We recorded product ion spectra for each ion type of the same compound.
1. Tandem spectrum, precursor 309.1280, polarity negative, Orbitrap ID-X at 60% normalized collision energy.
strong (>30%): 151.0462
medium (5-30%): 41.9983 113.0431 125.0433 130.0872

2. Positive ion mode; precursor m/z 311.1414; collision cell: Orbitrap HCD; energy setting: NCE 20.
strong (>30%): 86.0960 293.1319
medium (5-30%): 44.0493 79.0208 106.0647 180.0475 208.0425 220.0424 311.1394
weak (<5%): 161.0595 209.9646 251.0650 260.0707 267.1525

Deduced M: 310.1353 from 309.1280 as [M-H]-; 310.1341 from 311.1414 as [M+H]+.
{"formula": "C15H22N2O3S", "fragments": "from the [M+H]+ precursor, 293.1319 C15H21N2O2S+; 220.0424 C11H10NO2S+; 180.0475 C9H10NOS+; 86.0960 C5H12N+; 44.0493 C2H6N+", "smiles": "C(CCC)NCC(=O)Nc1sc2c(c1C(=O)O)CCCC2"}
